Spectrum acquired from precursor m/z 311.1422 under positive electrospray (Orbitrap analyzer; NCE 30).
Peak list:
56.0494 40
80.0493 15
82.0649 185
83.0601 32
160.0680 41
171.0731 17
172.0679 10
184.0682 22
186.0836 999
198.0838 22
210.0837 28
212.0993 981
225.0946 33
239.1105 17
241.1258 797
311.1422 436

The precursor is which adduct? [M+H]+. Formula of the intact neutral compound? C13H16F2N6O. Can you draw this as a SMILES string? Cc1nc(C(F)F)cc(N2CCN(Cc3ncon3)CC2)n1.
